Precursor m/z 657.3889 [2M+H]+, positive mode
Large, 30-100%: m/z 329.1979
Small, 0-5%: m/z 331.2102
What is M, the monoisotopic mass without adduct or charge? 328.1899. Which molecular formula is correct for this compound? C18H24N4O2. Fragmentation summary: 329.1979 C18H25N4O2+. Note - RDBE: 9. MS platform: Bruker timsTOF Pro 2. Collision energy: 20 eV. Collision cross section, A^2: 255.5.
